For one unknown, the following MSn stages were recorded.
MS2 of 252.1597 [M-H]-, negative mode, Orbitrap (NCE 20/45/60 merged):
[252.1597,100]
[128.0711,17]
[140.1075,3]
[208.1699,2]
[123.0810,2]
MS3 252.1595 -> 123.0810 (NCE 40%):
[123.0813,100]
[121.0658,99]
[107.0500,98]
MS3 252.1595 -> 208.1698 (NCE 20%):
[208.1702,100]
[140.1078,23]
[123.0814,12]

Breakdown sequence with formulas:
C14H22NO3- -(C6H11NO2)-> C8H11O-
C14H22NO3- -(CO2)-> C13H22NO-
FORMULA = C14H23NO3
SMILES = C1(C(=O)N2CCC(C(=O)O)CC2)C(C)(C)C1(C)C
